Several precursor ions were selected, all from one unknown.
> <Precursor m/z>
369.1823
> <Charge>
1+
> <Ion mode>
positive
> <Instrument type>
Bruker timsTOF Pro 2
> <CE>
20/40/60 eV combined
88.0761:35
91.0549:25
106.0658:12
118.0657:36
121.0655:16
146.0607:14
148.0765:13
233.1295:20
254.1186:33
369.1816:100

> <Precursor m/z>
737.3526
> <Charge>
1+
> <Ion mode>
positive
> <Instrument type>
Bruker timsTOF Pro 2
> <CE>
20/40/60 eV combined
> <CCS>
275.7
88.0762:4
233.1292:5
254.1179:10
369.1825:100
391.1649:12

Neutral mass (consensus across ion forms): 368.1750 from 369.1823 as [M+H]+; 368.1727 from 737.3526 as [2M+H]+
- Formula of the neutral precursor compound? C21H24N2O4
- Top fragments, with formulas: from the [M+H]+ precursor, 254.1186 C16H16NO2+, 233.1295 C13H17N2O2+, 118.0657 C8H8N+, 91.0549 C7H7+, 88.0761 C4H10NO+
- Give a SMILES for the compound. Cc1cccc(OCC(=O)Nc2ccc(CC(=O)N3CCOCC3)cc2)c1
